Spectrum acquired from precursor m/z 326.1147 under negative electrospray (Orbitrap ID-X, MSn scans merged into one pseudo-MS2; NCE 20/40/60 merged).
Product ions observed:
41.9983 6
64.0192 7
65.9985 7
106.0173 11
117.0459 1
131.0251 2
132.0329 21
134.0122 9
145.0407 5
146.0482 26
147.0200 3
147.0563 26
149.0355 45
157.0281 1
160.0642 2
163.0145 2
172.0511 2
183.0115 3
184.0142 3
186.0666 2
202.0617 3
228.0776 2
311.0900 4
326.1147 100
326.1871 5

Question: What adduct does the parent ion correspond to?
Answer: [M-H]-
Question: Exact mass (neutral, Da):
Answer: 327.1219
Question: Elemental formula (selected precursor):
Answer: C17H16N3O4-
Question: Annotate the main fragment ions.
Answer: 311.0900 C16H13N3O4-, 147.0563 C8H7N2O-, 146.0482 C8H6N2O-, 145.0407 C8H5N2O-, 132.0329 C7H4N2O-, 65.9985 C3NO-, 64.0192 C4H2N-, 41.9983 CNO-
Question: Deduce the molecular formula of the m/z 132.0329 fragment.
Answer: C7H4N2O-
Question: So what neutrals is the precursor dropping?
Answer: CH3 (a methyl radical) to 311.0900
Question: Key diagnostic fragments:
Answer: 41.9983 = cyanate
Question: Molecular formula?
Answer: C17H17N3O4
Question: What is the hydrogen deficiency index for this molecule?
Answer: 11
Question: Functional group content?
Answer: amide; benzene ring; morpholine; furan; imidazole
Question: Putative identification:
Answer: 6-[2-(furan-2-yl)morpholine-4-carbonyl]-1-methyl-2,3-dihydro-1H-1,3-benzodiazol-2-one
Question: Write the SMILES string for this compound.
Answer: Cn1c(=O)[nH]c2ccc(C(=O)N3CCOC(c4ccco4)C3)cc21
